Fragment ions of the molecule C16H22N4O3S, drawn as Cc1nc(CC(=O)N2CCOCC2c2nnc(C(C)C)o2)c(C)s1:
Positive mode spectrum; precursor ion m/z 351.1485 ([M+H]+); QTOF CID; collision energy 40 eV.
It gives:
s (>30%) | 126.0375, 154.0323
m (5-30%) | 85.0111, 86.0605, 113.0712
w (<5%) | 239.0848
